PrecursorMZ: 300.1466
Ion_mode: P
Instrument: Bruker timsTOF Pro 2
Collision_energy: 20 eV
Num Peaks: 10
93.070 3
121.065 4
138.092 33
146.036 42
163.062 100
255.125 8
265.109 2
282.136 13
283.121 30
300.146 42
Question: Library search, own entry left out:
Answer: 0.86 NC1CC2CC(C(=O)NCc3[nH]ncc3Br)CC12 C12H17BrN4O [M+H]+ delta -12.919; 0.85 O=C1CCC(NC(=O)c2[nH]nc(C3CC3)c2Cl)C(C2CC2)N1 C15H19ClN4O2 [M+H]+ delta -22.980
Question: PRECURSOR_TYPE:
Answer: [M+H]+
Question: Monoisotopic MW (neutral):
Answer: 299.1382
Question: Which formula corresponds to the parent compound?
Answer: C15H17N5O2
Question: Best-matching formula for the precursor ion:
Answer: C15H18N5O2+
Question: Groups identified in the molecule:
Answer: amide; lactam; imidazole; pyrimidine
Question: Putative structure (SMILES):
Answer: O=C1CCC(NC(=O)c2cn3cccnc3n2)C(C2CC2)N1
